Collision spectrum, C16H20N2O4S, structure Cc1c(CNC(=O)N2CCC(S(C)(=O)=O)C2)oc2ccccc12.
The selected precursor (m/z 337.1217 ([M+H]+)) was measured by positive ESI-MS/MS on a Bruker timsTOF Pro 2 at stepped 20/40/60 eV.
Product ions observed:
	81.001 <5%>
	91.055 <5%>
	96.045 <4%>
	115.055 <11%>
	117.070 <4%>
	127.055 <4%>
	133.032 <7%>
	145.065 <75%>
	150.059 <2%>
	176.038 <100%>
	194.049 <2%>
	205.065 <33%>
